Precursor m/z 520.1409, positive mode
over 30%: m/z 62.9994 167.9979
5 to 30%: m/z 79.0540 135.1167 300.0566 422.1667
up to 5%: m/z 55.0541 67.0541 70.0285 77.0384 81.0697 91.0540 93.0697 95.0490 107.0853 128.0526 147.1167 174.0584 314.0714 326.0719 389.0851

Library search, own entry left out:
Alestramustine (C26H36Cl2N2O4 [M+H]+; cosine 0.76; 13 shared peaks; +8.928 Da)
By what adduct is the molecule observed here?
[M+H]+
Determine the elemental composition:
C23H32Cl2NO6P
Which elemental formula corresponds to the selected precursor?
C23H33Cl2NO6P+
Anyone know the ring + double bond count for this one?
8
Which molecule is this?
Estramustine phosphate
What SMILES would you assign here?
C1(OP(=O)(O)O)CCC2C3CCc4cc(OC(=O)N(CCCl)CCCl)ccc4C3CCC12C
MS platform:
Orbitrap ID-X, MSn scans merged into one pseudo-MS2
Collision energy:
merged NCE 20/30/40/60
